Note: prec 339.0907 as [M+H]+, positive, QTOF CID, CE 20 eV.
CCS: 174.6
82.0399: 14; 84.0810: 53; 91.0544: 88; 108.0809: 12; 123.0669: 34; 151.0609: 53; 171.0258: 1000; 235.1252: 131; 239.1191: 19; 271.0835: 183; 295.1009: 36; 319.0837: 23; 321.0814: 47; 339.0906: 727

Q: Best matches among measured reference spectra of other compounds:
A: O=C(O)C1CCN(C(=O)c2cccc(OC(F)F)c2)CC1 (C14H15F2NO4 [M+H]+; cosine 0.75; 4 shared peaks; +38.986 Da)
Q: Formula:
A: C14H12F2N4O4
Q: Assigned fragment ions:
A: 321.0814 C14H11F2N4O3+, 295.1009 C13H13F2N4O2+, 171.0258 C8H5F2O2+, 151.0609 C6H7N4O+, 123.0669 C5H7N4+
Q: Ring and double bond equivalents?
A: 10
Q: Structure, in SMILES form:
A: O=C(O)C1Cn2cnnc2CN1C(=O)c1cccc(OC(F)F)c1
Q: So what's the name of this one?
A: 7-[3-(difluoromethoxy)benzoyl]-5H,6H,7H,8H-[1,2,4]triazolo[4,3-a]pyrazine-6-carboxylic acid
